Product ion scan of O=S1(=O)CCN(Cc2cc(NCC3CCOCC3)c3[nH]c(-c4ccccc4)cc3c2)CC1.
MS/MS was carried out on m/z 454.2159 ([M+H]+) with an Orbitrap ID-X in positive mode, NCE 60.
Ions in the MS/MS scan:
67.0541: I = 31
69.0698: I = 29
97.0648: I = 28
206.0965: I = 57
221.1076: I = 100
222.1151: I = 40
233.1075: I = 23
319.1805: I = 36
